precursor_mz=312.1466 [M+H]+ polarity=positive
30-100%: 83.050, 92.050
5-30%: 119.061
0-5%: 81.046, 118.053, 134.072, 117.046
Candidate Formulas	C13H18FN5O3 (-0.1 ppm), C16H17N5O2 (+3.5 ppm), C10H19F2N5O4 (-3.8 ppm), C16H25NOS2 (+5.0 ppm); 28 CHNOPSFCl formulas within 10 ppm
Formula	C16H17N5O2
Fragments	119.061 C7H7N2+, 92.050 C6H6N+, 83.050 C5H7O+
Smiles	Cc1cccnc1-c1noc(C2OCCC2Cn2cccn2)n1
Name	3-methyl-2-{5-[(2S,3S)-3-[(1H-pyrazol-1-yl)methyl]oxolan-2-yl]-1,2,4-oxadiazol-3-yl}pyridine
Instrument	Bruker timsTOF Pro 2
Collision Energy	60 eV
Ccs	166.1
